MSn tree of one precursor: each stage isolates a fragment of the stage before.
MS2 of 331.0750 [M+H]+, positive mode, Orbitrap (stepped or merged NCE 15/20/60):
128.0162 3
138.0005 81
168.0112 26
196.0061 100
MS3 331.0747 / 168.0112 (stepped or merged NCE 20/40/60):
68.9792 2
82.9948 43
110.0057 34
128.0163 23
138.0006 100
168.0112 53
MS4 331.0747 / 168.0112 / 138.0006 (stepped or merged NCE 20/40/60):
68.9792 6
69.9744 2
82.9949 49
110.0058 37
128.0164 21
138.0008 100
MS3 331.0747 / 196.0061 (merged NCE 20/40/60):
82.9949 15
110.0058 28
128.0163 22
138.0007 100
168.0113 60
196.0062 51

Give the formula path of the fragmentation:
C16H15N2O4S+, minus C9H9NO2 gives C7H6NO2S+, minus CH2O gives C6H4NOS+
C16H15N2O4S+, minus C8H9NO gives C8H6NO3S+
FORMULA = C16H14N2O4S
SMILES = CC(=O)c1ccc(NC(=O)CSc2ncccc2C(=O)O)cc1
